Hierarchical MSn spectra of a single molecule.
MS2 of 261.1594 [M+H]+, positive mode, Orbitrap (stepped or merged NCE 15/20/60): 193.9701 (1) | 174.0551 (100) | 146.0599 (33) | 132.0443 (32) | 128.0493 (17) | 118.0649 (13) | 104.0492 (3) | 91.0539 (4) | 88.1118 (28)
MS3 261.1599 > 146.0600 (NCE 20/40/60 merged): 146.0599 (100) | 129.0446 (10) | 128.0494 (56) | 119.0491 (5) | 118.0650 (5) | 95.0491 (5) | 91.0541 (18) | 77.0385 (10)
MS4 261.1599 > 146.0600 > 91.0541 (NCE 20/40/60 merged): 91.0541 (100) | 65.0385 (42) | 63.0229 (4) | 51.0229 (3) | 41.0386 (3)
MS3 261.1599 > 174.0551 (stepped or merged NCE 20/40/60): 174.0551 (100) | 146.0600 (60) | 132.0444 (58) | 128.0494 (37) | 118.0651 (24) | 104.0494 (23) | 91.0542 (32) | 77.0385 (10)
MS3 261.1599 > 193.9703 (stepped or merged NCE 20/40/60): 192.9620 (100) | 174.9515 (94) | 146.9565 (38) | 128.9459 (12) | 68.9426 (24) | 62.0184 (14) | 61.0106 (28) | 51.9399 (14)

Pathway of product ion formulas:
C15H21N2O2+ -(C6H13NO)-> C9H8NO+ -(C2HNO)-> C7H7+
C15H21N2O2+ -(C5H13N)-> C10H8NO2+
Formula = C15H20N2O2
Smiles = CC(C)CCNC(C(=O)O)c1c[nH]c2ccccc12
